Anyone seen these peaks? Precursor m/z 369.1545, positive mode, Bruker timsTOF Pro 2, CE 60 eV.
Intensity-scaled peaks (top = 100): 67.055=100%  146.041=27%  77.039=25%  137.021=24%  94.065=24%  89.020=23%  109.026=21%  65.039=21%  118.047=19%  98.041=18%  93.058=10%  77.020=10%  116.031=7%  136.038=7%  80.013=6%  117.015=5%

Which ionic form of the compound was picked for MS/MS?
[M+H]+
Possible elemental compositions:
C12H22F6N4S (+0.8 ppm), C17H19F3N4O2 (+3.3 ppm), C14H23ClF6N2 (+5.0 ppm), C18H25ClN2O4 (-8.3 ppm); 88 CHNOPSFCl formulas within 10 ppm
Neutral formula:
C17H19F3N4O2
Which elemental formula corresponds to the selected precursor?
C17H20F3N4O2+
Product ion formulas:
146.041 C6H6F2NO+; 118.047 C5H6F2N+; 109.026 C4H4F3+; 94.065 C6H8N+; 89.020 C4H3F2+; 77.039 C6H5+; 67.055 C5H7+; 65.039 C5H5+
Double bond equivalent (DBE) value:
9
Elucidated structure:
CC1CC(C#N)(C(=O)N2CCC(c3nc(C4CC4)no3)(C(F)(F)F)C2)C1
